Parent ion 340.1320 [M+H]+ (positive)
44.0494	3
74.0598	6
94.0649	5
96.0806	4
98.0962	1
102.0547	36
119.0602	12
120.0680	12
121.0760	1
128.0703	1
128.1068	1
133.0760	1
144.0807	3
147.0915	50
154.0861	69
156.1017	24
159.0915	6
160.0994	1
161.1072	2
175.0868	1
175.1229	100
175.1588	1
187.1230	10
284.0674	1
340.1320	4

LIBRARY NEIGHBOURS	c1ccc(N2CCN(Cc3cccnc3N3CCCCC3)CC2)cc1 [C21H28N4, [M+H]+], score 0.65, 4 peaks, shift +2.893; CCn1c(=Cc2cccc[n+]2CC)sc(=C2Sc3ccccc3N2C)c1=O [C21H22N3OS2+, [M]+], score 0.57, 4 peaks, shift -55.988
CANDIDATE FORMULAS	C13H23FNO6P (+0.1 ppm), C9H22N7O3PS (+1.4 ppm), C15H21N3O4S (-1.6 ppm), C19H13N7 (+4.4 ppm); 28 CHNOPSFCl formulas within 5 ppm
FORMULA	C15H21N3O4S
SMILES	COC(=O)CN1CCC(N2c3ccccc3N(C)S2(=O)=O)CC1
INSTRUMENT	Orbitrap ID-X
COLLISION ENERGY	30% (normalized)
